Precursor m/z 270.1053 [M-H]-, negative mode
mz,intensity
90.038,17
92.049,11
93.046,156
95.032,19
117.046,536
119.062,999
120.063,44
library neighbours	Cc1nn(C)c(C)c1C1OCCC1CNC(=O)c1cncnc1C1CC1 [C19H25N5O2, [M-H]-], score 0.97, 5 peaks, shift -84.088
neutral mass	271.1121
formula	C15H14FN3O
fragments	117.046 C7H5N2-, 93.046 C5H5N2-
groups	amide; benzene ring; pyrimidine; aryl fluoride
smiles	O=C(NCc1ccc(F)cc1)c1cncnc1C1CC1
instrument	Bruker timsTOF Pro 2
collision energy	40 eV
ccs	165.0
